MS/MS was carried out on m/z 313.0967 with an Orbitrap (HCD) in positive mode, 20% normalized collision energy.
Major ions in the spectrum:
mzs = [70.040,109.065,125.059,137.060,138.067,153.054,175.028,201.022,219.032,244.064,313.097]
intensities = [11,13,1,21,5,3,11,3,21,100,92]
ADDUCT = [M+H]+
NEUTRAL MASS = 312.0892
PRECURSOR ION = C12H17N4O4S+
FRAGMENTS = 244.064 C10H14NO4S+, 175.028 C4H7N4O2S+, 138.067 C8H10O2+, 137.060 C8H9O2+, 109.065 C7H9O+, 70.040 C2H4N3+
FORMULA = C12H16N4O4S
RDBE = 7
GROUPS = methoxy; sulfonamide; benzene ring
SMILES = COc1ccc(S(=O)(=O)NCCn2cncn2)cc1OC
